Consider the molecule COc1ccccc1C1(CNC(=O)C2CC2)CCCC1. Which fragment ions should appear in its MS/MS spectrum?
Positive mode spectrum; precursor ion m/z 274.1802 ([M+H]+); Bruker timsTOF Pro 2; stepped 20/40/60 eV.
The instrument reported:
strong (>30%): 121.065 [C8H9O+] 91.054 [C7H7+]
medium (5-30%): 98.097 [C6H12N+] 274.181 [C17H24NO2+] 166.123 [C10H16NO+] 86.060 [C4H8NO+] 206.155 [C13H20NO+] 189.128 [C13H17O+]
